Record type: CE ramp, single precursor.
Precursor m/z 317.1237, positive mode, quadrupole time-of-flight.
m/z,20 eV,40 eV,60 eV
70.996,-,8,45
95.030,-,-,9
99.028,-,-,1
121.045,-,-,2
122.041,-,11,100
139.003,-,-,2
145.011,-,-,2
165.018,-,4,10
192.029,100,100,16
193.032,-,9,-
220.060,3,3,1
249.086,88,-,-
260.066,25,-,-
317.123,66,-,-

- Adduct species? [M+H]+
- Assign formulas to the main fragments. 249.086 C13H14FN2S+; 192.029 C10H7FNS+
- Which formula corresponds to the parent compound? C16H17FN4S
- Any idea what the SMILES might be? CC(Cn1cccn1)NCc1csc(-c2ccc(F)cc2)n1
